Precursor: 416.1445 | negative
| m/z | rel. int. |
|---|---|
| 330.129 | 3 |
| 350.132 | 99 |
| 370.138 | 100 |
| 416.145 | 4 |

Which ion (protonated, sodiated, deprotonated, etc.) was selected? [M+HCOO]-
Candidate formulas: C17H20F3N3O3 (+1.7 ppm), C16H31Cl2NO2S (+2.8 ppm), C10H26ClN9S2 (+5.9 ppm); 82 CHNOPSFCl formulas within 10 ppm
State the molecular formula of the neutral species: C17H20F3N3O3
Propose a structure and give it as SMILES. C(Oc1ccc(C(=O)N2CCCC(C(=O)NC3CC3)C2)nc1)C(F)(F)F
Which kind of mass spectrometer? Bruker timsTOF Pro 2
Collision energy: 20 eV
CCS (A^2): 189.9
